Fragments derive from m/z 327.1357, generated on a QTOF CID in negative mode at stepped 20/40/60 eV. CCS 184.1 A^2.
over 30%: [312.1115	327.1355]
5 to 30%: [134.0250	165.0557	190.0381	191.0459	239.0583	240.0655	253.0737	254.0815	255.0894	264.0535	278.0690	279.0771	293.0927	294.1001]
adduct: [M-H]-
formula: C18H20N2O4
name: 5-methoxy-2-(3-methoxy-4-methylbenzamido)-N-methylbenzamide
smiles: CNC(=O)c1cc(OC)ccc1NC(=O)c1ccc(C)c(OC)c1
